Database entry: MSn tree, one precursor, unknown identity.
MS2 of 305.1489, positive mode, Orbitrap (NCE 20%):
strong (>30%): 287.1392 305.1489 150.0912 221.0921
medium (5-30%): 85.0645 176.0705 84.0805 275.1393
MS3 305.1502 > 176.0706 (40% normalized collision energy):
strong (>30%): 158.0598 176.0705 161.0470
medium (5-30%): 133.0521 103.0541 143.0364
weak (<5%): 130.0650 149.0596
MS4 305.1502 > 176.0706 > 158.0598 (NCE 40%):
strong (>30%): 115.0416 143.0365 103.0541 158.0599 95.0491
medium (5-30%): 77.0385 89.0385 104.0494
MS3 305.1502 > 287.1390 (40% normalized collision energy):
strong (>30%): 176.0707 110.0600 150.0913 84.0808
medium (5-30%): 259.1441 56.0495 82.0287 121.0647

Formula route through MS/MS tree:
C16H21N2O4+ -(C6H11NO2)-> C10H10NO2+ -(H2O)-> C10H8NO+
C16H21N2O4+ -(H2O)-> C16H19N2O3+
ADDUCT	[M+H]+
FORMULA	C16H20N2O4
SMILES	COc1cccc(CC2NC(=O)N(C3CCOC3C)C2=O)c1
